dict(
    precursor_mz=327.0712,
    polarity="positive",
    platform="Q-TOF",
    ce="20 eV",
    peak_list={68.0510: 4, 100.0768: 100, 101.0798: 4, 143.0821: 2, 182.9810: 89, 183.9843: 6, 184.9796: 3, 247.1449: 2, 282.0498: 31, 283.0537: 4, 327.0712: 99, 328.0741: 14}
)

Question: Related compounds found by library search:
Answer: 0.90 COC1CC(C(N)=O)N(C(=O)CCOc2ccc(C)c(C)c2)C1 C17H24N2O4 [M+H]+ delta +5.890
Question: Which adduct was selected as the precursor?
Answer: [M+H]+
Question: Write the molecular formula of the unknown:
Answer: C14H19BrN2O2
Question: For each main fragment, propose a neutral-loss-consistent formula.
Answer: 282.0498 C13H17BrNO+; 182.9810 C8H8Br+; 100.0768 C5H10NO+; 68.0510 C4H6N+
Question: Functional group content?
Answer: amide, methoxy, secondary amine, benzene ring, pyrrolidine, aryl bromide
Question: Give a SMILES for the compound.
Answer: COC1CNC(C(=O)NCc2ccc(Br)cc2C)C1
